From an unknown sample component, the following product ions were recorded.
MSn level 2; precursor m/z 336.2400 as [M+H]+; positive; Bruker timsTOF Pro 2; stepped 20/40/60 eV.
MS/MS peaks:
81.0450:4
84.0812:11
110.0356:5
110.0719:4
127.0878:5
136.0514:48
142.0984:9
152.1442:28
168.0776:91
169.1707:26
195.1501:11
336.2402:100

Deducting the [M+H]+ adduct from the precursor gives 336.2400 - 1.0073 = 335.2327 Da.
Entry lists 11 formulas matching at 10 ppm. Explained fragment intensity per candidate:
C17H29N5O2 +1.8 ppm, 100%
C12H30ClN9 +4.3 ppm, 92%
C12H27F2N9 -9.0 ppm, 40%
C15H28F3N5 +9.1 ppm, 59%
With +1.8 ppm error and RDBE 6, C17H29N5O2 fits the fragments better than the alternatives.
Can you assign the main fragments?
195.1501 C11H19N2O+, loss of C6H11N3O
169.1707 C10H21N2+, loss of C7H9N3O2
168.0776 C7H10N3O2+, loss of C10H20N2
152.1442 C10H18N+, loss of C7H12N4O2
136.0514 C6H6N3O+, loss of C11H24N2O
Which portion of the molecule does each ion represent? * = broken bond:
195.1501 *C(=O)NC1CCN(C2CCCC2)CC1
169.1707 *NC1CCN(C2CCCC2)CC1
168.0776 *C(=O)Nc1ccn(CCOC)n1
152.1442 *C1CCN(C2CCCC2)CC1
Structure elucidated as COCCn1ccc(NC(=O)NC2CCN(C3CCCC3)CC2)n1; its formula is C17H29N5O2.
